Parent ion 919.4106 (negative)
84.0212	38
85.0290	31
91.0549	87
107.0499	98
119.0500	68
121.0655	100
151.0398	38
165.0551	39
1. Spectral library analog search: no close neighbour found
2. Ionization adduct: [M-H]-
3. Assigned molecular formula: C50H64O16
4. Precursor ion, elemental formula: C50H63O16-
5. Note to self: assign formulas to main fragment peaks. 121.0655 C8H9O-, 119.0500 C8H7O-, 91.0549 C7H7-
6. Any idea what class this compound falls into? Macrolides and analogues
7. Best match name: Deschlorothricin
8. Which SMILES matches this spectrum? COc1cccc(C)c1C(=O)OC1CC(OC2C(O)CC(OC3CCCC4C3C=CC3CCCCC=CC5C=C(C(=O)O)C(C)CC56OC(=O)C(=C6O)OC(=O)C34C)OC2C)OC(C)C1O
9. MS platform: Orbitrap ID-X
10. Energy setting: 60% (normalized)
